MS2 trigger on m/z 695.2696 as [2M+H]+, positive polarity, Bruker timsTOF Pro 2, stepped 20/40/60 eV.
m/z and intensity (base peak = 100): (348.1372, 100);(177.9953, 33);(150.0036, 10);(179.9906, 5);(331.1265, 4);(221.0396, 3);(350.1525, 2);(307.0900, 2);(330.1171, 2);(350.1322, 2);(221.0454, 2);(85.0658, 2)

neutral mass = 347.1304
formula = C17H21N3O3S
smiles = O=C(c1cnc(-c2ccco2)s1)N1CCN(C2CCCC2O)CC1
